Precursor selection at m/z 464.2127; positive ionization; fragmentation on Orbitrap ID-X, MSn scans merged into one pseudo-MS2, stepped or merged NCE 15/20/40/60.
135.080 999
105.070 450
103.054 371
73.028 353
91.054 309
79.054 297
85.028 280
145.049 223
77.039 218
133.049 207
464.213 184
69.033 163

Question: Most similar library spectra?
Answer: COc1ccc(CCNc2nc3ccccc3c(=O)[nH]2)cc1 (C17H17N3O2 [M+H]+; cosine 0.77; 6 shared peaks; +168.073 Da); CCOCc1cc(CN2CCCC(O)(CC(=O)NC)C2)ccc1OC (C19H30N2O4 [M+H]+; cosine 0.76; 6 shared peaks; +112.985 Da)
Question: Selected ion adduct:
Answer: [M+NH4]+
Question: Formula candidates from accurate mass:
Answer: C20H30O11 (+0.1 ppm), C14H23FN10O6 (+0.6 ppm), C22H25ClF2N6 (-1.9 ppm), C16H33Cl2FN6OS (-2.0 ppm); 98 CHNOPSFCl formulas within 5 ppm
Question: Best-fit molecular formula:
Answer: C20H30O11
Question: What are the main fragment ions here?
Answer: 135.080 C9H11O+; 105.070 C8H9+; 103.054 C8H7+
Question: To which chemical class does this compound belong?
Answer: Organic oxygen compounds > Organooxygen compounds > Carbohydrates and carbohydrate conjugates
Question: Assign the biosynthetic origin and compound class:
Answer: Shikimates and Phenylpropanoids / Phenylethanoids (C6-C2)
Question: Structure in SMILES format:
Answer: COc1ccc(CCOC2OC(COC3OCC(O)C(O)C3O)C(O)C(O)C2O)cc1
Question: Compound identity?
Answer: 2-(4-methoxyphenyl)ethyl 6-O-a-L-arabinopyranosyl-b-D-glucopyranoside
Question: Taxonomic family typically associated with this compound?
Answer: Crassulaceae
